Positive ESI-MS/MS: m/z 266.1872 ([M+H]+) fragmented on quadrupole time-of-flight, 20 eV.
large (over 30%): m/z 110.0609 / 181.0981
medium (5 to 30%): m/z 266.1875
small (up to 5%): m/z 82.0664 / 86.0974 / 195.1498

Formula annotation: C14H23N3O2. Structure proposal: c1(C(CNC(=O)NCC)N2CCCCC2)ccco1.
